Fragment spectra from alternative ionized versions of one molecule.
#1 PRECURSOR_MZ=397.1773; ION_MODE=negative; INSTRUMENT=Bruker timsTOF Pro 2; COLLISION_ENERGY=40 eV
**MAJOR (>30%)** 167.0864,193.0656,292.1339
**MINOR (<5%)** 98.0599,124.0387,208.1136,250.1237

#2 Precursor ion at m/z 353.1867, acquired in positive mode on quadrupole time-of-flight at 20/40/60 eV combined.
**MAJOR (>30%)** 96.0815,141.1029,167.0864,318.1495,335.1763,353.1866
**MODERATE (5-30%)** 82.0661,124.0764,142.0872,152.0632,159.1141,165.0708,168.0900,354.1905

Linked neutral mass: 352.1791 from 397.1773 as [M+HCOO]-; 352.1794 from 353.1867 as [M+H]+
- What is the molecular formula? C21H24N2O3
- Annotated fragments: from the [M+HCOO]- precursor, 292.1339 C19H18NO2-; 250.1237 C17H16NO-; 193.0656 C14H9O-; 167.0864 C13H11-; 98.0599 C5H8NO-
- Proposed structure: NC(=O)CC1(O)CCCN(C(=O)Cc2ccc(-c3ccccc3)cc2)C1
